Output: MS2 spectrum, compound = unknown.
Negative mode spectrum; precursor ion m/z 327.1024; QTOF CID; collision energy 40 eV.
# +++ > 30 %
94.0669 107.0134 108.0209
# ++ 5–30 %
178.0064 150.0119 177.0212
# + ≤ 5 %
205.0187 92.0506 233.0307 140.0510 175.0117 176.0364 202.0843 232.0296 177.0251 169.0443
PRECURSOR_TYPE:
[M-H]-
Assigned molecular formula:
C17H17ClN4O
Structure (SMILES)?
CC1CC(C#N)(C(=O)Nc2cnn(Cc3ccc(Cl)cc3)c2)C1
